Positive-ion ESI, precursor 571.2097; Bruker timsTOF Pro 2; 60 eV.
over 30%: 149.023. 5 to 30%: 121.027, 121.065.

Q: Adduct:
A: [2M+H]+
Q: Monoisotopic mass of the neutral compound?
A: 285.1001
Q: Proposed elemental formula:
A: C16H15NO4
Q: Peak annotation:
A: 149.023 C8H5O3+; 121.065 C8H9O+; 121.027 C7H5O2+
Q: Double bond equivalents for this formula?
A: 10
Q: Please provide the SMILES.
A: O=C(O)c1ccc(C(=O)N2CCCC2c2ccco2)cc1
